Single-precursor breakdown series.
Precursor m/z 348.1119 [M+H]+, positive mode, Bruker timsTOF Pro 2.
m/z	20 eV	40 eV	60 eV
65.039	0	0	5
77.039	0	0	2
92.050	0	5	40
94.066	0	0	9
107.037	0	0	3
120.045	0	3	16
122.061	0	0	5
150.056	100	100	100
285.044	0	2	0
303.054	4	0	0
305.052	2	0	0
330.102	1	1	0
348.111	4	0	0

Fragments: 150.056 C8H8NO2+, 120.045 C7H6NO+, 92.050 C6H6N+
Formula: C17H18ClN3O3
Smiles: Cc1ccc(C(=O)Nc2ccc(Cl)c(C(=O)N(C)C)c2)c(=O)n1C
